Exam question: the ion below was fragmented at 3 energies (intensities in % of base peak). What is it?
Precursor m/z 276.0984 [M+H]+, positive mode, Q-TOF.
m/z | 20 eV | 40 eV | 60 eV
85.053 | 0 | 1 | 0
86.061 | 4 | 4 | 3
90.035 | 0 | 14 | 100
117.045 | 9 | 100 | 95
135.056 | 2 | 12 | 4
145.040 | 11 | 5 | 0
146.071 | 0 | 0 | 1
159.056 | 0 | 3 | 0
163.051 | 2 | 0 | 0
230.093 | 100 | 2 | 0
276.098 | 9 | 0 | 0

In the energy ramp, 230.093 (C12H12N3O2+) starts as the base peak and 90.035 (C6H4N+) ends as it.
Fragments: 230.093 C12H12N3O2+; 145.040 C8H5N2O+; 135.056 C7H7N2O+; 117.045 C7H5N2+; 90.035 C6H4N+
Formula: C13H13N3O4
Smiles: Cc1nc(C(=O)N2CCOCC2C(=O)O)ccc1C#N
